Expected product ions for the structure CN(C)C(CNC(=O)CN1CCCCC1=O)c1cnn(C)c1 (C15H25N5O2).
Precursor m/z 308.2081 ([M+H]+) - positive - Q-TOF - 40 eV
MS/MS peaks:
strong, above 30% of base peak: 84.0815 [C5H10N+] 112.0761 [C6H10NO+] | medium, 5-30%: 140.0712 [C7H10NO2+]
CCS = 171.2
